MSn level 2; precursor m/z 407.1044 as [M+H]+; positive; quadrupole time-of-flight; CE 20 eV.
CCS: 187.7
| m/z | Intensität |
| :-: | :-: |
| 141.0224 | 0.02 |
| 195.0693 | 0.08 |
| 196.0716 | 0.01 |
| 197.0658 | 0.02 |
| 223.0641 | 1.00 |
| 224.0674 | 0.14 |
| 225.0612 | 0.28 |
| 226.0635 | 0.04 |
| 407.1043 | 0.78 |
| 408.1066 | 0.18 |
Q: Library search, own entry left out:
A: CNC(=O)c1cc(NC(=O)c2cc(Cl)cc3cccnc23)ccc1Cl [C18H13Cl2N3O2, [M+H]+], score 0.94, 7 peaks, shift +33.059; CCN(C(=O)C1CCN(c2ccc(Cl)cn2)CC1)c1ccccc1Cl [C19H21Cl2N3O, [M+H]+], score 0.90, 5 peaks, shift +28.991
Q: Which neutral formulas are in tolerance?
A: C19H20Cl2N4O2 (+2.0 ppm), C13H14F4N8OS (+5.9 ppm), C20H23ClN2OS2 (+7.6 ppm), C12H19ClN8O4S (+8.1 ppm); 219 CHNOPSFCl formulas within 10 ppm
Q: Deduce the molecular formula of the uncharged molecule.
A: C19H20Cl2N4O2
Q: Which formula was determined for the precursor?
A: C19H21Cl2N4O2+
Q: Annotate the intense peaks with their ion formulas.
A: 223.0641 C11H12ClN2O+
Q: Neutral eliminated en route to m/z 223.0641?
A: C8H9ClN2O
Q: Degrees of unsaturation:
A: 11
Q: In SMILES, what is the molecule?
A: CC(=O)Nc1cc(NC(=O)C2CCN(c3ccc(Cl)cn3)CC2)ccc1Cl
